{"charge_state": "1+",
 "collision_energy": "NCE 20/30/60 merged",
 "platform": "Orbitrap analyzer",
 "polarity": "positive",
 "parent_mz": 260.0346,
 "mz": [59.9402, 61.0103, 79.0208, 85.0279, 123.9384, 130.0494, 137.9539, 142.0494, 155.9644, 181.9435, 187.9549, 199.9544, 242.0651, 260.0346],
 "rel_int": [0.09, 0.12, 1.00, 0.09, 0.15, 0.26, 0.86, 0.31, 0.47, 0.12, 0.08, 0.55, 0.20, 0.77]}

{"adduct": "[M+Na]+", "formula": "C11H11NO3S", "precursor_ion": "C11H11NNaO3S+", "fragments": "155.9644 C7HNaOS+", "smiles": "O=C(O)CCN1C(=O)CSc2ccccc21"}
